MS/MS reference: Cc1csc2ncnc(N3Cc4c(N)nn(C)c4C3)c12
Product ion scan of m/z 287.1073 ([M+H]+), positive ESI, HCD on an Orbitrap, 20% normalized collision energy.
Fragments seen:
110.0712 7 C5H8N3+
112.0868 3 C5H10N3+
122.0712 45 C6H8N3+
166.0434 12 C7H8N3S+
287.1076 100 C13H15N6S+
